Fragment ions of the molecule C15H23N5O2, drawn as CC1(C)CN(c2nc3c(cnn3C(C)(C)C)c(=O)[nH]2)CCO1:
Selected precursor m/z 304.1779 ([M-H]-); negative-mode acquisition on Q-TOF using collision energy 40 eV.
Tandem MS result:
{"productMz": [151.0262,174.0419,190.0729,204.0887,207.0882,218.1051,230.1046,232.1199,246.1356,260.1515,274.1669,286.1668],
 "height": [0.65,0.50,0.74,0.53,1.00,0.36,0.82,0.42,0.42,0.95,0.32,0.83],
 "annotation": ["","C7H4N5O-","C8H8N5O-","C9H10N5O-","","C10H12N5O-","C11H12N5O-","C11H14N5O-","C12H16N5O-","C13H18N5O-","C14H20N5O-","C15H20N5O-"]}
